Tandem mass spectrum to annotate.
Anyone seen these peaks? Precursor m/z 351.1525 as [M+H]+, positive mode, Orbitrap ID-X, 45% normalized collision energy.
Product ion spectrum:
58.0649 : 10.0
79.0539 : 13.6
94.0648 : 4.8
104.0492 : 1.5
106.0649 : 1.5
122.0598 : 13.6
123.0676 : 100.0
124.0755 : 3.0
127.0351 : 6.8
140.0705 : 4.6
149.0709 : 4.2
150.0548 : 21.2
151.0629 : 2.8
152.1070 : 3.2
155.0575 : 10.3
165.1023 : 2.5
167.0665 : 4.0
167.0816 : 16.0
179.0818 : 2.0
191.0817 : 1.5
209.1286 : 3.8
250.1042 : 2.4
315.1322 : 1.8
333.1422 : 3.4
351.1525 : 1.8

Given [M+H]+, one obtains M = 351.1525 - 1.0073 = 350.1452 Da.
Mass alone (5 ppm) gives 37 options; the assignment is C18H20F2N2O3, error +2.9 ppm, RDBE 9.
Fragment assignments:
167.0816 C8H11N2O2+, loss of C10H10F2O
167.0665 C10H9F2+, loss of C8H12N2O3
150.0548 C8H8NO2+, loss of C10H13F2NO
149.0709 C8H9N2O+, loss of C10H12F2O2
127.0351 C7H5F2+, loss of C11H16N2O3
123.0676 C7H9NO+, loss of C11H12F2NO2
122.0598 C7H8NO+, loss of C11H13F2NO2
94.0648 C6H8N+, loss of C12H13F2NO3
58.0649 C3H8N+, loss of C15H13F2NO3
Substructure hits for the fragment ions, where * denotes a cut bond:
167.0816 *NC(=O)c1cc(CC)[nH]c(=O)c1
167.0665 *C(CC)C(*)c1c(F)cccc1F
150.0548 *C(=O)c1cc(CC)[nH]c(=O)c1
127.0351 *C(*)c1c(F)cccc1F
Formula C18H20F2N2O3 - structure CCC(NC(=O)c1cc(CC)[nH]c(=O)c1)C(O)c1c(F)cccc1F.
